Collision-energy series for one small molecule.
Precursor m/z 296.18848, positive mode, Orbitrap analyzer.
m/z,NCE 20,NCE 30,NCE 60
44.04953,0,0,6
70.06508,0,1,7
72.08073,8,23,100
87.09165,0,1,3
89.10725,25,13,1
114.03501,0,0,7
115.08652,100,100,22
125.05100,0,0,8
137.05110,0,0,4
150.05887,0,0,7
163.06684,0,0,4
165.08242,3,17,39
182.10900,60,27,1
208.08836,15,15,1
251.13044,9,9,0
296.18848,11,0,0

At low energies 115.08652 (C5H11N2O+) dominates the spectrum; 72.08073 (C4H10N+) does so at high energies.
Adduct	[M+H]+
Fragments	208.08836 C10H11FN3O+, 182.10900 C9H13FN3+, 165.08242 C9H10FN2+, 115.08652 C5H11N2O+, 89.10725 C4H13N2+, 72.08073 C4H10N+
Formula	C14H22FN5O
Smiles	CN(C)CCNC(=O)NC1CCN(c2ncccc2F)C1
